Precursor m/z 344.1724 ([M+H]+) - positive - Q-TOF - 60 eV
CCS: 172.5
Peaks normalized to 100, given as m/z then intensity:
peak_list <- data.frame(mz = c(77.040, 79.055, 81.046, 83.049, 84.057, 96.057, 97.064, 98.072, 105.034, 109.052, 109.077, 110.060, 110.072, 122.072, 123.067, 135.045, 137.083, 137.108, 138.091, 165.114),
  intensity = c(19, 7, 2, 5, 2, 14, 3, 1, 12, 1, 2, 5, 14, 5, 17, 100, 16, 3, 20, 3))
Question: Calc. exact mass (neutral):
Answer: 343.1644
Question: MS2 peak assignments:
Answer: 137.083 C6H9N4+; 135.045 C8H7O2+; 123.067 C5H7N4+; 110.072 C5H8N3+; 105.034 C7H5O+; 96.057 C4H6N3+; 79.055 C6H7+; 77.040 C6H5+
Question: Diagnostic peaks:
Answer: 135.045 = methylenedioxybenzyl or methoxybenzoyl, 77.040 = phenyl
Question: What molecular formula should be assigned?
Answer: C17H21N5O3
Question: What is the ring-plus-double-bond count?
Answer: 10
Question: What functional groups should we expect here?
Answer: amide, tertiary amine, benzene ring
Question: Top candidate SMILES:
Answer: Cc1nnc2n1CCN(C(C)C(=O)NCc1ccc3c(c1)OCO3)C2
